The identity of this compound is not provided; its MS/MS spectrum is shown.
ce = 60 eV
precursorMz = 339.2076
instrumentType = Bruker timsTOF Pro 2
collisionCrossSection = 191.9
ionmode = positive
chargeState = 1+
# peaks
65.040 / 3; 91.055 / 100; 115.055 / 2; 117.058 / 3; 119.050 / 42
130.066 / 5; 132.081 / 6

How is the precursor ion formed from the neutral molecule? [M+H]+
State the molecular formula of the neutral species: C21H26N2O2
Connectivity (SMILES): CC1CN(Cc2cccc(C(=O)N(C)C)c2)CC(c2ccccc2)O1
Any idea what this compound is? N,N-dimethyl-3-[(2-methyl-6-phenylmorpholin-4-yl)methyl]benzamide
